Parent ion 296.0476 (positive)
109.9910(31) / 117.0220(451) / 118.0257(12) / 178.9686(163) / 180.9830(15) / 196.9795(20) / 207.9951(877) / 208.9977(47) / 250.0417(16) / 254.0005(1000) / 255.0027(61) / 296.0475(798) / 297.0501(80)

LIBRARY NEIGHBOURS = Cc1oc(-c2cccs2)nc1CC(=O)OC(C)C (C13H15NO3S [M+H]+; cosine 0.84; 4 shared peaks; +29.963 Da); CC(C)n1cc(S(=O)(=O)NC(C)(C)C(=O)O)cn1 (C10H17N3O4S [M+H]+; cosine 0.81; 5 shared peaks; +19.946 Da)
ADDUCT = [M+H]+
NEUTRAL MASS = 295.0394
FORMULA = C9H14ClN3O4S
FRAGMENTS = 254.0005 C6H9ClN3O4S+, 207.9951 C5H7ClN3O2S+, 117.0220 C4H6ClN2+
RDBE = 4
SMILES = CC(C)N(CC(=O)O)S(=O)(=O)c1c(Cl)cnn1C
INSTRUMENT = Bruker timsTOF Pro 2
COLLISION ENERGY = 20 eV
CCS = 156.3
